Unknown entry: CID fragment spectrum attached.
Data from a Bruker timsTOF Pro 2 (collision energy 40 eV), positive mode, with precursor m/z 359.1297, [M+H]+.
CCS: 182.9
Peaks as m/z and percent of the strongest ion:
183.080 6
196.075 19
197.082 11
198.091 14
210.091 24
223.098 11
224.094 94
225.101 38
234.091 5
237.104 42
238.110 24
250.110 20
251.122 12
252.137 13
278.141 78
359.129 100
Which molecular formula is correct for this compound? C16H18N6O2S
Name: 1-{5-phenyl-[1,2,4]triazolo[1,5-a]pyrimidin-7-yl}piperidine-4-sulfonamide
Suggested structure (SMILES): NS(=O)(=O)C1CCN(c2cc(-c3ccccc3)nc3ncnn23)CC1
